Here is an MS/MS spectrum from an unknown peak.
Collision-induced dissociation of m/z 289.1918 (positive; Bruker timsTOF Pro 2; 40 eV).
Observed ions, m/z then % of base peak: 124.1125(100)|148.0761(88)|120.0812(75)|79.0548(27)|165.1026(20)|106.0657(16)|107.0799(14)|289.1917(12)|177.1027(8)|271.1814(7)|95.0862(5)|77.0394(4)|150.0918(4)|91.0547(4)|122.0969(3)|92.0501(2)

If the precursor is [M+H]+, then M = 289.1918 - 1.0073 = 288.1845 Da.
Exam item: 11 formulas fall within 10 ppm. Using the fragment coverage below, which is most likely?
C10H24N8S +0.2 ppm, 61%
C17H24N2O2 +2.6 ppm, 95%
C12H25ClN6 +5.6 ppm, 36%
C10H21FN8O +7.9 ppm, 68%
C12H22F2N6 -10.0 ppm, 61%
Best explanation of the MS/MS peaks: C17H24N2O2 (+2.6 ppm, RDBE 7).
Sub-formulas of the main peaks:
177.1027 C10H13N2O+, loss of C7H12O
165.1026 C9H13N2O+, loss of C8H12O
148.0761 C9H10NO+, loss of C8H15NO
124.1125 C8H14N+, loss of C9H11NO2
120.0812 C8H10N+, loss of C9H15NO2
106.0657 C7H8N+, loss of C10H17NO2
79.0548 C6H7+, loss of C11H18N2O2
Suggested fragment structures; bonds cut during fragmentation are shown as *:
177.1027 *CN(*)C(=O)CCc1cncc(C)c1
165.1026 *N(*)C(=O)CCc1cncc(C)c1
148.0761 *C(=O)CCc1cncc(C)c1
124.1125 *C1CCN(*)C12CCCC2
Best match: Cc1cncc(CCC(=O)N2CCC(O)C23CCCC3)c1 [C17H24N2O2]
Chiral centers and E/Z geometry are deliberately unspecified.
